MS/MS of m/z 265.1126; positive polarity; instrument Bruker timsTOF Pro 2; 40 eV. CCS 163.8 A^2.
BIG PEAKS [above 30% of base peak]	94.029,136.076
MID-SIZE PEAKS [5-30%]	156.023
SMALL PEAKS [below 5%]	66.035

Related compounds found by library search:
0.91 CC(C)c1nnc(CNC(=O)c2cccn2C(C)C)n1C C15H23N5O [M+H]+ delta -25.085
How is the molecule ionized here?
[M+H]+
How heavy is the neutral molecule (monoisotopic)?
264.1045
Which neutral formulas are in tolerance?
C13H22Cl2O (+2.1 ppm), C10H21N2O2PS (-3.1 ppm), C12H16N4OS (+3.2 ppm), C10H18FN2O3P (+5.4 ppm), C6H16ClF3N6 (-9.0 ppm); 21 CHNOPSFCl formulas within 10 ppm
Deduce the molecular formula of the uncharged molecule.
C12H16N4OS
Substructures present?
amide
Structure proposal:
CCc1nnc(NC(=O)c2cccn2C(C)C)s1
